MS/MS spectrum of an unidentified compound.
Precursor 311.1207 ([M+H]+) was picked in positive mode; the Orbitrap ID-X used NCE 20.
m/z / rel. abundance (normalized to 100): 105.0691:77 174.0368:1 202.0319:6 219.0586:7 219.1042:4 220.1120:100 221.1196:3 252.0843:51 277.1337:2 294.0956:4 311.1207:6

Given [M+H]+, one obtains M = 311.1207 - 1.0073 = 310.1134 Da.
22 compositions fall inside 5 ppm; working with C18H18N2OS (-1.8 ppm; RDBE 11).
Consistent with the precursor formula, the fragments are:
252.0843 C16H14NS+, loss of C2H5NO
220.1120 C16H14N+, loss of C2H5NOS
219.1042 C16H13N+, loss of C2H6NOS
219.0586 C11H11N2OS+, loss of C7H8
202.0319 C11H8NOS+, loss of C7H11N
Fragment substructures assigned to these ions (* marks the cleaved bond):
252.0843 *Sc1cn(Cc2ccccc2C)c2ccccc12
220.1120 *c1cn(Cc2ccccc2C)c2ccccc12
219.1042 *c1cn(Cc2ccccc2C)c2ccccc12
219.0586 *Cn1cc(SCC(N)=O)c2ccccc21
It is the C18H18N2OS compound drawn as Cc1ccccc1Cn1cc(SCC(N)=O)c2ccccc21.
